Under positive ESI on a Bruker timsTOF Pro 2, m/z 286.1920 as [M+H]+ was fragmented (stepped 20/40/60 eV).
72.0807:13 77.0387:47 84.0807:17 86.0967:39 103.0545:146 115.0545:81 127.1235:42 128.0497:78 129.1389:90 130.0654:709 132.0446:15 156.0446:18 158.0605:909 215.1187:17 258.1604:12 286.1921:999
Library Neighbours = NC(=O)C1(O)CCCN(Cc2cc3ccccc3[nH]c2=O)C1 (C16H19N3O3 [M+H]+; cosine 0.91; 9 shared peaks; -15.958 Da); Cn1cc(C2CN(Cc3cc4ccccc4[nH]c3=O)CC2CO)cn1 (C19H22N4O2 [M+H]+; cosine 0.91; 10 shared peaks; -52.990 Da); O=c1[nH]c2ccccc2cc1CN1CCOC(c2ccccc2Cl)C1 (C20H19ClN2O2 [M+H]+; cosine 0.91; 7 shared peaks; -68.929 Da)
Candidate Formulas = C14H24FN3O2 (-1.9 ppm), C17H23N3O (+2.1 ppm), C15H28NO2P (-3.7 ppm), C7H24FN9S (-4.3 ppm), C16H28ClNO (-4.3 ppm); 11 CHNOPSFCl formulas within 10 ppm
Formula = C17H23N3O
Fragments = 158.0605 C10H8NO+, 130.0654 C9H8N+, 129.1389 C7H17N2+, 128.0497 C9H6N+, 127.1235 C7H15N2+, 86.0967 C5H12N+, 77.0387 C6H5+
Smiles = CCN1CCCN(Cc2cc3ccccc3[nH]c2=O)CC1
